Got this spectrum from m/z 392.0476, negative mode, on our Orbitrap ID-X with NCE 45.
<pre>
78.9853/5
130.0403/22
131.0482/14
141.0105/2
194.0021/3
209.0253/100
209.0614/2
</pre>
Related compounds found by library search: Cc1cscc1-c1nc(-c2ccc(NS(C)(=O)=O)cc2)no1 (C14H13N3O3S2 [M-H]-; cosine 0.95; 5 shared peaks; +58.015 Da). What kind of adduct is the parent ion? [M-H]-. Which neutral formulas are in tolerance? C17H16ClN3O4S (-0.3 ppm), C12H13F2N5O6S (-1.5 ppm), C13H14F3N5O2S2 (+2.0 ppm), C18H8F5N3O2 (+3.1 ppm); 101 CHNOPSFCl formulas within 5 ppm. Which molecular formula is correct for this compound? C17H16ClN3O4S. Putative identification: N-(4-{5-[(4-chloro-2-methylphenoxy)methyl]-1,2,4-oxadiazol-3-yl}phenyl)methanesulfonamide. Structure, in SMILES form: Cc1cc(Cl)ccc1OCc1nc(-c2ccc(NS(C)(=O)=O)cc2)no1.
